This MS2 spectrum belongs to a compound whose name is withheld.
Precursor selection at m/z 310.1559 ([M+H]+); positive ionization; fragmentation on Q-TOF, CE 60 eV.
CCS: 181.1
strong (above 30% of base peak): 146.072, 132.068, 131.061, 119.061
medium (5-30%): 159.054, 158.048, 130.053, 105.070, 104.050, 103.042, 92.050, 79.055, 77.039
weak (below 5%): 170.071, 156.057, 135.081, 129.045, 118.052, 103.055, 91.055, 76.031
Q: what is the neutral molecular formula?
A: C18H19N3O2
Q: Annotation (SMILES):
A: c1ccc(C)c(OCC(=O)NCc2nc3ccccc3[nH]2)c1C
